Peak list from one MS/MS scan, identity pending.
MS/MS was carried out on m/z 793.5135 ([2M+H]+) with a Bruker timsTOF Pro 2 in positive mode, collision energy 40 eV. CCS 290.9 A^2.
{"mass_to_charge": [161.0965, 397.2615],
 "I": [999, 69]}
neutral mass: 396.2525
formula: C23H32N4O2
smiles: Cc1nn(C)c(C)c1C1C(CNCc2ccc3c(c2)CC(C)(C)O3)CC(=O)N1C
